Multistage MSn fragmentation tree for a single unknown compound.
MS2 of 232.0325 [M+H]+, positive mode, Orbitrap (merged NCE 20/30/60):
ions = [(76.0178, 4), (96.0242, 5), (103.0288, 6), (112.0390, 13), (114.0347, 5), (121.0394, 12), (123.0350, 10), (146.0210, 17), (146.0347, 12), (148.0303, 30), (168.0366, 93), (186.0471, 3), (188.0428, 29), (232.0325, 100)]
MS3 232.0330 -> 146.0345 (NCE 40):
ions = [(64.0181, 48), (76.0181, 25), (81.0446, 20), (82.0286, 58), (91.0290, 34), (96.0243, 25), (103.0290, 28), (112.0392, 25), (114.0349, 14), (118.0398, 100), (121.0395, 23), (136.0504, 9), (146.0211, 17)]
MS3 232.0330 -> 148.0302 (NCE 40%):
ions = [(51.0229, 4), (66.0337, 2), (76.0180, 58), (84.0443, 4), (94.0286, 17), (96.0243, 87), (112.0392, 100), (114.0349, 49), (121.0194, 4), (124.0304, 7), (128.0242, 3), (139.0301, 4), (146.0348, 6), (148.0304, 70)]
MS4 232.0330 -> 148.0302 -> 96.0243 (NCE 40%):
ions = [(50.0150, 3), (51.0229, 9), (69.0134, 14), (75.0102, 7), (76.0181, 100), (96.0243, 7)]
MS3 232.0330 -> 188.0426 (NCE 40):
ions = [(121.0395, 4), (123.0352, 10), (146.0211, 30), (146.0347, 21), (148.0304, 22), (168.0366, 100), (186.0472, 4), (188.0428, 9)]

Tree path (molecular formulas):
C8H5F3N3O2+ -(CHF3O)-> C7H4N3O+
C8H5F3N3O2+ -(CH2F2O2)-> C7H3FN3+ -(C2N2)-> C5H3FN+
C8H5F3N3O2+ -(CO2)-> C7H5F3N3+
Formula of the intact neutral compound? C8H4F3N3O2
SMILES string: FC(F)(F)c1cccn2c(C(=O)O)nnc12
